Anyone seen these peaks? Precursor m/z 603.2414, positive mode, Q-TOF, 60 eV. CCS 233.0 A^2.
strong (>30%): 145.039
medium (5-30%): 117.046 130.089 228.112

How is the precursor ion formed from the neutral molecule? [2M+H]+. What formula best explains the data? C14H15N5O3. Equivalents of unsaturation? 10. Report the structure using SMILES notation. O=C(O)C1CCCN(C(=O)c2ccc(-n3cnnn3)cc2)C1. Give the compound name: 1-[4-(1H-1,2,3,4-tetrazol-1-yl)benzoyl]piperidine-3-carboxylic acid.
